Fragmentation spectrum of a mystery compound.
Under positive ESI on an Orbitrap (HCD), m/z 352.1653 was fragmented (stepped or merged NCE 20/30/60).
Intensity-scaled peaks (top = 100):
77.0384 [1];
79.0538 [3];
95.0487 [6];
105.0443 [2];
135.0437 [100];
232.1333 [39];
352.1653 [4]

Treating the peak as [M+H]+ leaves a neutral of 352.1653 - 1.0073 = 351.1580 Da.
Searched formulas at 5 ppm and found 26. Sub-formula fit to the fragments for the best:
C10H19F2N9O3 +0.4 ppm, 100%
C20H21N3O3 -0.8 ppm, 100%
C15H22ClN7O +1.7 ppm, 100%
C14H22N7O2P +2.2 ppm, 100%
C13H18FN9O2 +3.6 ppm, 100%
Tied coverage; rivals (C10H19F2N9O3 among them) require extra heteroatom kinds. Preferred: C20H21N3O3, -0.8 ppm, RDBE 12.
Main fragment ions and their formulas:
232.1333 C14H18NO2+, loss of C6H4N2O
135.0437 C8H7O2+, loss of C12H15N3O; methylenedioxybenzyl or methoxybenzoyl
95.0487 C6H7O+, loss of C14H15N3O2
Solution: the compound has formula C20H21N3O3 and SMILES COc1ccccc1C(=O)N1CCCC(COc2cc(C#N)ccn2)C1.
